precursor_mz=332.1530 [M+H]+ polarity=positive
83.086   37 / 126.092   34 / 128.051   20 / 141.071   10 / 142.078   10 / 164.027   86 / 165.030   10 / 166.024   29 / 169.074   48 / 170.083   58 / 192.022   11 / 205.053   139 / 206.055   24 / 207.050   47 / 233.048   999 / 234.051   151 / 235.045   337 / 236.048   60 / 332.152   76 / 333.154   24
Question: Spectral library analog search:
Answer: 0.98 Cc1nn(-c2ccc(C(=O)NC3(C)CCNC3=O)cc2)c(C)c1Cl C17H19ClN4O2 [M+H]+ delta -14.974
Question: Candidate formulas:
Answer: C18H22ClN3O (+1.8 ppm), C16H27ClNO2P (-3.2 ppm), C9H26N5O4PS (+4.3 ppm); 44 CHNOPSFCl formulas within 10 ppm
Question: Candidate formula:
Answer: C18H22ClN3O
Question: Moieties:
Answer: amide, benzene ring, piperidine, pyrazole, aryl chloride
Question: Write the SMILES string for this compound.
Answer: C1(C)CCN(C(=O)c2ccc(-n3nc(C)c(Cl)c3C)cc2)CC1
Question: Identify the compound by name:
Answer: 1-[4-(4-chloro-3,5-dimethyl-1H-pyrazol-1-yl)benzoyl]-4-methylpiperidine
Question: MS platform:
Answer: Bruker timsTOF Pro 2
Question: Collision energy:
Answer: 40 eV
Question: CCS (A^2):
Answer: 187.4
